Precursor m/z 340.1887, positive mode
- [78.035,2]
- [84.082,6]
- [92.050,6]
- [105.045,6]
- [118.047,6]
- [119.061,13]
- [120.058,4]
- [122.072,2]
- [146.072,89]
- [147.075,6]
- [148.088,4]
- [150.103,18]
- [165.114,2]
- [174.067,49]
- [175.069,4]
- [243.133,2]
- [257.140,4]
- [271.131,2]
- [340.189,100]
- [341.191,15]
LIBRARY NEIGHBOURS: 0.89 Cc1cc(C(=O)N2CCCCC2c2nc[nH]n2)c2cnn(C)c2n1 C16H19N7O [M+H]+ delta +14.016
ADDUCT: [M+H]+
CANDIDATE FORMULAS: C14H30NO6P (+1.0 ppm), C17H21N7O (+2.0 ppm), C16H34ClNS2 (-2.1 ppm); 34 CHNOPSFCl formulas within 10 ppm
FORMULA: C17H21N7O
FRAGMENTS: 257.140 C14H17N4O+, 174.067 C9H8N3O+, 150.103 C8H12N3+, 146.072 C8H8N3+, 119.061 C7H7N2+, 105.045 C6H5N2+, 92.050 C6H6N+, 84.082 C5H10N+
DIAGNOSTIC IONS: 84.082 = tetrahydropyridinium (piperidine type)
SMILES: Cc1cc(C(=O)N2CCCCC2c2n[nH]c(C)n2)c2cnn(C)c2n1
INSTRUMENT: Bruker timsTOF Pro 2
COLLISION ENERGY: 20/40/60 eV combined
CCS: 186.7
